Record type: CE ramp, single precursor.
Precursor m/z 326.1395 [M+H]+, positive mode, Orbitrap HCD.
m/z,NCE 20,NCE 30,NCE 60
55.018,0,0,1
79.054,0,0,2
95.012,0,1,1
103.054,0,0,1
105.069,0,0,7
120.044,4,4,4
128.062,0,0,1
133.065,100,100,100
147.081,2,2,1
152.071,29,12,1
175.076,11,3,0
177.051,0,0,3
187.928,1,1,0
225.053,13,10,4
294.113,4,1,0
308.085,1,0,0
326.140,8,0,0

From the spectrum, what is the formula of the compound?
C19H19NO4
What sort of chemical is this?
Benzenoids > Benzene and substituted derivatives
Proper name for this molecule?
methyl 4-{[3-(2,3-dihydro-1-benzofuran-5-yl)propanoyl]amino}benzoate
Deduced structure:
COC(=O)c1ccc(NC(=O)CCc2ccc3c(c2)CCO3)cc1
